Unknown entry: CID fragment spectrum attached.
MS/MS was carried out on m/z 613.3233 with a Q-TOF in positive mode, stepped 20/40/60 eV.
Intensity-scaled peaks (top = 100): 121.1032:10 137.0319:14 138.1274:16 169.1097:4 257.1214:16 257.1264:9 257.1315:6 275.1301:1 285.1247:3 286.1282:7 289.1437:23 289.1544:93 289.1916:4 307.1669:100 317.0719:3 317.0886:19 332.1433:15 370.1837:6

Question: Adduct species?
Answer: [2M+H]+
Question: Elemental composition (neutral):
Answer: C16H22N2O4
Question: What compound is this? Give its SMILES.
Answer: COC(=O)c1ccc(C(=O)N2CCC3(O)CCCCC3C2)[nH]1
